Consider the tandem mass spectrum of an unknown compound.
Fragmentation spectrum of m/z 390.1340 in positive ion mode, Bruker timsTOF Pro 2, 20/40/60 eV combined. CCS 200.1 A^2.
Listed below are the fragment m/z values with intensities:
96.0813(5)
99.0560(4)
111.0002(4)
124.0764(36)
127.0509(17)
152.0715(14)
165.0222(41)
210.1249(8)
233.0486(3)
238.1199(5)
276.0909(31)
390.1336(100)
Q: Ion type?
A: [M+H]+
Q: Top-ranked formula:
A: C18H20ClN5O3
Q: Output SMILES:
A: O=C(CN1CCCC(c2nc(-c3ccc(Cl)cc3)no2)C1)N1CCNC1=O
Q: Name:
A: 1-(2-{3-[3-(4-chlorophenyl)-1,2,4-oxadiazol-5-yl]piperidin-1-yl}acetyl)imidazolidin-2-one
